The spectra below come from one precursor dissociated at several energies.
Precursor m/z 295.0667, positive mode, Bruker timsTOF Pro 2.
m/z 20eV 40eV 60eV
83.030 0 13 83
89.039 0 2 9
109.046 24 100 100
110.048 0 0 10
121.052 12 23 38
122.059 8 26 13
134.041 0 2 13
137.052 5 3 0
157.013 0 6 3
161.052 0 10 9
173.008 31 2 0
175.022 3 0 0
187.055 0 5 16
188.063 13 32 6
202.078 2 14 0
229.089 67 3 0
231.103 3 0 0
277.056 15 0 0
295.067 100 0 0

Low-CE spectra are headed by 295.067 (C12H12FN4O2S+); high-CE spectra are headed by 109.046 (C7H6F+).
Which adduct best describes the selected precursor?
[M+H]+
Which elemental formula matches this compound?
C12H11FN4O2S
Molecular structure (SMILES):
Fc1cc(S(=O)(=O)Nc2[nH]nc(C)c2C#N)ccc1C
Best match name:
N-(4-cyano-3-methyl-1H-pyrazol-5-yl)-3-fluoro-4-methylbenzene-1-sulfonamide
